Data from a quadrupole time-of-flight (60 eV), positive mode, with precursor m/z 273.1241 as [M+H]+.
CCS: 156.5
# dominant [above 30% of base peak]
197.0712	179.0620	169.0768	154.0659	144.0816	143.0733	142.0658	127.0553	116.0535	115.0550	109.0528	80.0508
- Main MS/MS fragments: 197.0712 C12H9N2O+, 179.0620 C12H7N2+, 169.0768 C11H9N2+, 109.0528 C6H7NO+, 80.0508 C5H6N+
- Which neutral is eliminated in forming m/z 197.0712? C3H8O2
- Molecular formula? C15H16N2O3
- Can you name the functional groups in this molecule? amide, methoxy, benzene ring, pyridine
- Proposed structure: COCc1cccc(NC(=O)c2ccn(C)c(=O)c2)c1
